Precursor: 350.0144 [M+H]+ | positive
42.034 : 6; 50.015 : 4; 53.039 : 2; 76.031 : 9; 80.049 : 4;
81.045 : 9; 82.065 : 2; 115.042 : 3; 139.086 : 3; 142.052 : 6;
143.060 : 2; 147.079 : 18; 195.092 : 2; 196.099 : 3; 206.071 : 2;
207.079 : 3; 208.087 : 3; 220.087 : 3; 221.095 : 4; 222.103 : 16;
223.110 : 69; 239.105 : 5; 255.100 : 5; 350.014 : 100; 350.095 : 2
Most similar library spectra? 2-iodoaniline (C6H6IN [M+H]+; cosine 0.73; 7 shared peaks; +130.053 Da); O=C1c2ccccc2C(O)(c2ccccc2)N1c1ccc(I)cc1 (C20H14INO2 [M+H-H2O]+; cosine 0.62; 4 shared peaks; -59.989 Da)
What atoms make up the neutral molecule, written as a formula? C14H12IN3
For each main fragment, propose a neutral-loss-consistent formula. 223.110 C14H13N3+; 222.103 C14H12N3+; 221.095 C14H11N3+; 147.079 C8H9N3+; 76.031 C6H4+
Compound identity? 2-(4-iodophenyl)-5,7-dimethylpyrazolo[1,5-a]pyrimidine
Structure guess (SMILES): Cc1cc(C)n2nc(-c3ccc(I)cc3)cc2n1
Instrument: Orbitrap ID-X, MSn scans merged into one pseudo-MS2
CE: merged NCE 20/40/60
